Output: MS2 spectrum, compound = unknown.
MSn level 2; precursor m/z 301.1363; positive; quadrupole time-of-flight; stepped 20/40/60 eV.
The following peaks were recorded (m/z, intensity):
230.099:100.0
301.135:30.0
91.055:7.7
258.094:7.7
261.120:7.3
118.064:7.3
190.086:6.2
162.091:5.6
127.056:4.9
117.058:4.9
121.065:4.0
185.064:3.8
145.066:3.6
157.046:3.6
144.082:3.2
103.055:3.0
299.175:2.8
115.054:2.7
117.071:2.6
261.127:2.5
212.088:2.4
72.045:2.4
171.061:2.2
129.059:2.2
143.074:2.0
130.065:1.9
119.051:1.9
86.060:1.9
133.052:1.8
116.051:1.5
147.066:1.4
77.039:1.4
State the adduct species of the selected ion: [M+H]+. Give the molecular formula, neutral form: C14H18F2N2O3. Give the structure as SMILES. CC(N)C(=O)N1CCOC(c2cccc(OC(F)F)c2)C1. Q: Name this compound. 2-amino-1-{2-[3-(difluoromethoxy)phenyl]morpholin-4-yl}propan-1-one.
